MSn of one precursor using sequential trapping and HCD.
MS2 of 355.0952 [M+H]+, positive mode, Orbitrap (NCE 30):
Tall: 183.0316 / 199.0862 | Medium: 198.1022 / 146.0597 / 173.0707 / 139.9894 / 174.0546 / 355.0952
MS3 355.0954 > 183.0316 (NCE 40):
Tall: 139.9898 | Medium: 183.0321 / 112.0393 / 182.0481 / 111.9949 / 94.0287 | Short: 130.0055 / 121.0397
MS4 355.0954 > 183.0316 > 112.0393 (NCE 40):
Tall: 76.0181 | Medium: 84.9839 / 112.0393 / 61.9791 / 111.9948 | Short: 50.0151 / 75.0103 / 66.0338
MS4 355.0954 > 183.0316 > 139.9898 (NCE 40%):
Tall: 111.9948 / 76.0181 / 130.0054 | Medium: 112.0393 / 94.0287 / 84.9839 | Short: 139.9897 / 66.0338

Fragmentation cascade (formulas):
C18H16ClN4O2+ -(C10H8N2O)-> C8H8ClN2O+ -(C2H5N)-> C6H3ClNO+
{"formula": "C18H15ClN4O2", "smiles": "O=C(NCCNC(=O)c1cccnc1Cl)c1ccc2ccccc2n1"}
